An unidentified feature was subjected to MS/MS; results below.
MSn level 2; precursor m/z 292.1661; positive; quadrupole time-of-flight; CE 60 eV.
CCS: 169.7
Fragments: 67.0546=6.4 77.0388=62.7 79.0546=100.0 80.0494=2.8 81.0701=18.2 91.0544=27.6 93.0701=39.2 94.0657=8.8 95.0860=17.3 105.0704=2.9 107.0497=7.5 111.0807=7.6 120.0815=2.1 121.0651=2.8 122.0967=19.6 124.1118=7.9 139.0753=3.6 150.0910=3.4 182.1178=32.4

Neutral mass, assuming [M+H]+: 292.1661 - 1.0073 = 291.1588 Da.
At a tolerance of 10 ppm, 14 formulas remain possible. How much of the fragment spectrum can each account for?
C8H21N9OS -0.5 ppm, 100%
C15H21N3O3 +1.8 ppm, 100%
C9H22N7O2P +5.4 ppm, 100%
Equal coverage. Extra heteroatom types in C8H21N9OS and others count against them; C15H21N3O3 stands (+1.8 ppm, RDBE 7).
Fragment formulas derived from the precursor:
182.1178 C10H16NO2+, loss of C5H6N2O
122.0967 C8H12N+, loss of C7H10N2O3
95.0860 C7H11+, loss of C8H11N3O3
94.0657 C6H8N+, loss of C9H14N2O3
93.0701 C7H9+, loss of C8H13N3O3
91.0544 C7H7+, loss of C8H15N3O3
81.0701 C6H9+, loss of C9H13N3O3
79.0546 C6H7+, loss of C9H15N3O3
77.0388 C6H5+, loss of C9H17N3O3
In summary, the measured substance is COC(=O)C12CCCC1CN(Cc1nc(C3CC3)no1)C2, of composition C15H21N3O3.
